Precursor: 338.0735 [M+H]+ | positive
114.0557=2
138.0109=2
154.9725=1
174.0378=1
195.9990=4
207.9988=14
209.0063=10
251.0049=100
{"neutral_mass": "337.0652", "formula": "C15H16ClN3O2S", "fragments": "251.0049 C11H8ClN2OS+, 207.9988 C10H7ClNS+, 195.9990 C9H7ClNS+", "smiles": "O=C(NCc1cnc(-c2ccc(Cl)cc2)s1)N1CCOCC1", "name": "N-{[2-(4-chlorophenyl)-1,3-thiazol-5-yl]methyl}morpholine-4-carboxamide", "instrument": "Bruker timsTOF Pro 2", "collision_energy": "40 eV", "ccs": "182.8"}
